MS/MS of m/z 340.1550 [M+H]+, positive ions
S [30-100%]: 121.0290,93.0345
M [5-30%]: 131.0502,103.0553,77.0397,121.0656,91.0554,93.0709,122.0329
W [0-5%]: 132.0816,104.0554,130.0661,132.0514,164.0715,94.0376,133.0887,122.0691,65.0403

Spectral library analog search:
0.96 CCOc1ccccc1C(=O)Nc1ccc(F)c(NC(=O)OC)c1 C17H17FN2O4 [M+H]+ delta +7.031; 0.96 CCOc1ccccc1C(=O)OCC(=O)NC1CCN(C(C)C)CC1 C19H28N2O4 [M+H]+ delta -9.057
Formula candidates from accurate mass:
C20H21NO4 (+2.0 ppm), C10H19F2N7O4 (+3.1 ppm), C18H26FNS2 (-4.0 ppm), C17H25NO4S (-8.0 ppm), C15H19F2N5O2 (-8.7 ppm); 46 CHNOPSFCl formulas within 10 ppm
Give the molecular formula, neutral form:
C20H21NO4
Fragment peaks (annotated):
131.0502 C9H7O+; 121.0290 C7H5O2+; 103.0553 C8H7+; 93.0345 C6H5O+; 77.0397 C6H5+
Diagnostic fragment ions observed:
91.0554 = benzyl/tropylium, 77.0397 = phenyl
Please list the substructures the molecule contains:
ester; amide; methoxy; benzene ring
Enter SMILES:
CCOc1ccccc1C(=O)N1CCCc2c(C(=O)OC)cccc21
MS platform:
Bruker timsTOF Pro 2
Energy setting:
60 eV
Collision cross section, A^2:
179.3
